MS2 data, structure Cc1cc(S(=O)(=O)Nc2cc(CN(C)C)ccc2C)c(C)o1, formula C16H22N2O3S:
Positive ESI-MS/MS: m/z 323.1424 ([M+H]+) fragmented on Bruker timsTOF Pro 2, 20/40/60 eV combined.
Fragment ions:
91.0541 : 33 "C7H7+" | 106.0653 : 22 "C7H8N+" | 111.0441 : 18 | 119.0729 : 25 "C8H9N+" | 120.0805 : 18 "C8H10N+" | 121.0888 : 86 "C8H11N+" | 156.0817 : 25 | 157.0889 : 47 | 170.0971 : 25 | 171.1044 : 32 | 172.1125 : 67 | 196.1125 : 24 | 198.0918 : 34 | 214.1232 : 55 | 278.0851 : 100 "C14H16NO3S+" | 323.1428 : 72 "C16H23N2O3S+"
CCS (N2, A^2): 178.2
